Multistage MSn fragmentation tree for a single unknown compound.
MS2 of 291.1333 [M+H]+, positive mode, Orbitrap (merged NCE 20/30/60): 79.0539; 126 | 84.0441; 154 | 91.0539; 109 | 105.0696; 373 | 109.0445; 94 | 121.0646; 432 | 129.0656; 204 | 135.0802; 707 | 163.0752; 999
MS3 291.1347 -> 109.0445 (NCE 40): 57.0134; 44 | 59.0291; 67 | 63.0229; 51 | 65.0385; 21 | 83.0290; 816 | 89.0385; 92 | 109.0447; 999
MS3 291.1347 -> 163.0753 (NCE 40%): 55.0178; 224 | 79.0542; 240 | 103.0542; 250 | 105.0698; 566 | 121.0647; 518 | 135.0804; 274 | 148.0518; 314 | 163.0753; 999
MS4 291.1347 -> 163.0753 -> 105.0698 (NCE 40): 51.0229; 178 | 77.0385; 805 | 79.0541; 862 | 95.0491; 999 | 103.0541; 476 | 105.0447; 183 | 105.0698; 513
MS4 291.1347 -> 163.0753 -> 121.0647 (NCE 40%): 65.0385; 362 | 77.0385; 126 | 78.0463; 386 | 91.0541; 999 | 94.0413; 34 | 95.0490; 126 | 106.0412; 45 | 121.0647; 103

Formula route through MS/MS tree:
C15H19N2O4+ -(C5H8N2O2)-> C10H11O2+ -(C2H2O2)-> C8H9+
C15H19N2O4+ -(C5H8N2O2)-> C10H11O2+ -(C2H2O)-> C8H9O+
Question: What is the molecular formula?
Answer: C15H18N2O4
Question: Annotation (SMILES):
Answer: O=C1CCC(NC(=O)CCc2cccc(OC)c2)C(=O)N1
